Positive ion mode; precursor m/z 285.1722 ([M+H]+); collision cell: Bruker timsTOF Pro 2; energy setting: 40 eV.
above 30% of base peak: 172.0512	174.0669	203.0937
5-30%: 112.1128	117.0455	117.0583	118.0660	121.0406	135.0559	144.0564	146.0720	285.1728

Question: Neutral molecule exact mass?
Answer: 284.1637
Question: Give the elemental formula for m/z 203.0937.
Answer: C10H11N4O+
Question: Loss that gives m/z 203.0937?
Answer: C6H10
Question: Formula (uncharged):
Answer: C16H20N4O
Question: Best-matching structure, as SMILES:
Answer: CN(C(=O)c1ccc(-n2cccn2)nc1)C1CCCCC1
Question: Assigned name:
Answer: N-cyclohexyl-N-methyl-6-(1H-pyrazol-1-yl)pyridine-3-carboxamide
